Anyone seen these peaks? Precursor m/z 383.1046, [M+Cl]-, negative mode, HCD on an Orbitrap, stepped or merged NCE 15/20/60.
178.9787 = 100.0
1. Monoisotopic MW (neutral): 348.1353
2. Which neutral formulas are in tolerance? C17H21ClN4O2 (-0.3 ppm), C12H26FO8P (+0.8 ppm), C16H29O2PS2 (+1.6 ppm), C13H19F3N6S (+2.3 ppm), C10H18ClFN10O (+4.1 ppm); 41 CHNOPSFCl formulas within 5 ppm
3. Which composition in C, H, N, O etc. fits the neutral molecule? C17H21ClN4O2
4. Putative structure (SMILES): COc1cc(-c2cn(CC(=O)NC3CCCCC3)nn2)ccc1Cl
